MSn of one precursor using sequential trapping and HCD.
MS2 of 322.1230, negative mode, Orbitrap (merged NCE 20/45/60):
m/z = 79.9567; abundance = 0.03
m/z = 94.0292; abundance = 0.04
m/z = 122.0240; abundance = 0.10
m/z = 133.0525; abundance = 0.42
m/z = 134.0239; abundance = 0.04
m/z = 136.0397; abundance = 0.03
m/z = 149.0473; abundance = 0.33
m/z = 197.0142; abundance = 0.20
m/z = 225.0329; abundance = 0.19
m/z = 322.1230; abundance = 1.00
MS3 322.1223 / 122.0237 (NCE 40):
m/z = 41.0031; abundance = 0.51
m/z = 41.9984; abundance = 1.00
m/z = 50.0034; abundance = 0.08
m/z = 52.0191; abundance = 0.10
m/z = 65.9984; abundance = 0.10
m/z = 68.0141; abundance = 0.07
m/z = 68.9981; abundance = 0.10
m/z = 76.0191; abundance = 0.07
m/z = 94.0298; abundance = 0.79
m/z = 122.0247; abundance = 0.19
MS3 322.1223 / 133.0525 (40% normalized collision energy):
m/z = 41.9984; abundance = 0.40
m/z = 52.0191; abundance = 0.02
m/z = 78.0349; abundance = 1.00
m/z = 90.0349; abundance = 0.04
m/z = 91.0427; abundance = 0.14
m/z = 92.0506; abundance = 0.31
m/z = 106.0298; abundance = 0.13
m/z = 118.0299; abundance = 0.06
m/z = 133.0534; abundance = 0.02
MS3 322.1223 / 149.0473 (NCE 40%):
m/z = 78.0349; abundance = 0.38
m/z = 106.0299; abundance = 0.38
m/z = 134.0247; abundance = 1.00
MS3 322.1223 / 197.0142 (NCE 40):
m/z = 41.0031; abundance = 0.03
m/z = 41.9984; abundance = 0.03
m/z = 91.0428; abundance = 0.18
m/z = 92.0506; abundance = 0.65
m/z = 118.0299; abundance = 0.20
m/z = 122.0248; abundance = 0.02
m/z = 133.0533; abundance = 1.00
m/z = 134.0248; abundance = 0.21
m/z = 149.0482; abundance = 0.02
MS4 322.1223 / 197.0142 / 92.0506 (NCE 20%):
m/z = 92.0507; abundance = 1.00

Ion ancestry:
C15H20N3O3S-, minus C7H13N2O2S gives C8H7NO-
C15H20N3O3S-, minus C7H13N2 gives C8H7NO3S-, minus C2HO3S gives C6H6N-
What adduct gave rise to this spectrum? [M-H]-
Which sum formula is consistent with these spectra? C15H21N3O3S
Propose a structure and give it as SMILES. CC(=O)Nc1ccc(S(=O)(=O)N2CC(N3CCCC3)C2)cc1
